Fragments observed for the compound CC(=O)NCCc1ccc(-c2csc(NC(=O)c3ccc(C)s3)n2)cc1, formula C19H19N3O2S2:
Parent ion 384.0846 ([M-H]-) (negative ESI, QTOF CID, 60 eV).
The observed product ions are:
65.014 : 0.02, 97.013 : 1.00, 146.020 : 0.53, 165.013 : 1.00, 187.033 : 0.14, 218.063 : 0.10, 218.067 : 0.06, 258.071 : 0.02
Ion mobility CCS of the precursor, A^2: 206.6
